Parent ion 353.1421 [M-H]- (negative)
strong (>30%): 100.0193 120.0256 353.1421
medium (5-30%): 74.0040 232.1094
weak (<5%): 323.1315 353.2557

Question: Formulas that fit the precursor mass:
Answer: C19H19FN4O2 (+0.5 ppm), C13H24ClF5N2O (-1.0 ppm), C14H28ClN2O4P (+5.2 ppm), C15H25ClF2N2O3 (-7.9 ppm); 66 CHNOPSFCl formulas within 10 ppm
Question: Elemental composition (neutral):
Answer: C19H19FN4O2
Question: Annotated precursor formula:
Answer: C19H18FN4O2-
Question: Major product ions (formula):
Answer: 120.0256 C7H3FN-, 100.0193 C7H2N-, 74.0040 C5N-
Question: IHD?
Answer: 12
Question: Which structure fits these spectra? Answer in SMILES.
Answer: N#Cc1cc(C(=O)NC2CCOC2c2cnn(CC3CC3)c2)ccc1F
Question: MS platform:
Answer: Bruker timsTOF Pro 2
Question: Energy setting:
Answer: stepped 20/40/60 eV
Question: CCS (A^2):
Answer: 188.7
